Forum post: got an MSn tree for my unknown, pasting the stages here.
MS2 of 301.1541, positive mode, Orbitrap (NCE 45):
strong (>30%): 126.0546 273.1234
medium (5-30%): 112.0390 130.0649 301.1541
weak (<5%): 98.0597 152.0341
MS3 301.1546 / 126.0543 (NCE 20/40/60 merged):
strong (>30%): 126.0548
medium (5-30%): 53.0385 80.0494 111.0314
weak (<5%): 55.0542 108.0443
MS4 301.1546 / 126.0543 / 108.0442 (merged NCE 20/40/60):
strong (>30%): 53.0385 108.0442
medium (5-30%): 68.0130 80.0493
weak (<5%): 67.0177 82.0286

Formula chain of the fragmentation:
C17H21N2O3+, minus C11H13NO gives C6H8NO2+, minus H2O gives C6H6NO+
Question: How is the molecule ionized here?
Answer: [M+H]+
Question: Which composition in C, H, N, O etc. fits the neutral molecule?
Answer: C17H20N2O3
Question: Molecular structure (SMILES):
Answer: CCOc1cn(C)c(C(=O)Nc2ccccc2CC)cc1=O
